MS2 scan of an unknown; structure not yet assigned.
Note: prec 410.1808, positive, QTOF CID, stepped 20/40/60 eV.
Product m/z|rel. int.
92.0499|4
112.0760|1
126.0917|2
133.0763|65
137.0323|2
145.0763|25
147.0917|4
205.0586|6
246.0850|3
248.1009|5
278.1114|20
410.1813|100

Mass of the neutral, [M+H]+ basis: 410.1808 - 1.0073 = 409.1735 Da
At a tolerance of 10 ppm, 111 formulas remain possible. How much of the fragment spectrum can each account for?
C16H23F4N5O3 -0.4 ppm, 100%
C15H24N9O3P -1.1 ppm, 100%
C20H26F2N3O2P +1.1 ppm, 100%
C16H24ClN9O2 -1.5 ppm, 100%
C19H22F3N5O2 +2.4 ppm, 100%
Fragments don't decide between C19H22F3N5O2 and C16H23F4N5O3 here. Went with C19H22F3N5O2 (+2.4 ppm, RDBE 10).
With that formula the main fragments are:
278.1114 C11H15F3N3O2+, loss of C8H8N2
248.1009 C10H13F3N3O+, loss of C9H10N2O
246.0850 C10H11F3N3O+, loss of C9H12N2O
205.0586 C8H8F3N2O+, loss of C11H15N3O
147.0917 C9H11N2+, loss of C10H12F3N3O2
145.0763 C9H9N2+, loss of C10H14F3N3O2
133.0763 C8H9N2+, loss of C11H14F3N3O2
92.0499 C6H6N+, loss of C13H17F3N4O2
Give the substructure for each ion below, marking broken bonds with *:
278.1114 *CN1CCC(OC)(c2nc(CC(F)(F)F)no2)CC1
248.1009 *CN1CCC(*)(c2nc(CC(F)(F)F)no2)CC1
246.0850 *CN1CCC(*)(c2nc(CC(F)(F)F)no2)CC1
147.0917 *Cc1cnc2ccc(C)cn12
Our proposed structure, COC1(c2nc(CC(F)(F)F)no2)CCN(Cc2cnc3ccc(C)cn23)CC1, matches the formula C19H22F3N5O2.
